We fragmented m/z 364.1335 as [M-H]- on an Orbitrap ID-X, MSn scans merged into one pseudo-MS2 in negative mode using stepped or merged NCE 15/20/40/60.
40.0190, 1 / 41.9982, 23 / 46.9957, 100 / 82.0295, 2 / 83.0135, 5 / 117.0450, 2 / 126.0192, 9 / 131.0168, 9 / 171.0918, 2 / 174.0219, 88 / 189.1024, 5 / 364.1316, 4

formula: C17H23N3O4S
fragments: 189.1024 C11H13N2O-; 131.0168 C5H7O2S-; 126.0192 C5H4NO3-; 46.9957 CH3S-; 41.9982 CNO-
smiles: CSCCC(NC(=O)N1c2ccccc2NC(=O)C1C(C)C)C(=O)O
